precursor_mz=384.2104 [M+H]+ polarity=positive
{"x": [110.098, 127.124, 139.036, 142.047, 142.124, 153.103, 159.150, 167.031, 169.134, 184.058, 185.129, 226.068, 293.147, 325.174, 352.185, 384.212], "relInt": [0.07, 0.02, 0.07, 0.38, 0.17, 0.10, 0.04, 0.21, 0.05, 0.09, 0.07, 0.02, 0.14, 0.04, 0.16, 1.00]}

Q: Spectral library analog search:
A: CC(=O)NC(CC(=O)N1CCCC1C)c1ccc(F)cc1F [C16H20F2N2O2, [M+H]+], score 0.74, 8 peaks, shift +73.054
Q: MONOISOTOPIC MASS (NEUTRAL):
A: 383.2020
Q: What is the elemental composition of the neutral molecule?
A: C19H27F2N3O3
Q: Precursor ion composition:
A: C19H28F2N3O3+
Q: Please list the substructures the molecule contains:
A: amide, methoxy, secondary amine, benzene ring, piperidine, aryl fluoride
Q: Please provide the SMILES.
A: c1cc(F)c(C(CC(=O)NCC2(COC)CCNCC2)NC(C)=O)c(F)c1
Q: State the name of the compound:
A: 3-(2,6-difluorophenyl)-3-acetamido-N-{[4-(methoxymethyl)piperidin-4-yl]methyl}propanamide
Q: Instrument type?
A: Bruker timsTOF Pro 2
Q: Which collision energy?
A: 20/40/60 eV combined
Q: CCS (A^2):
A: 187.5
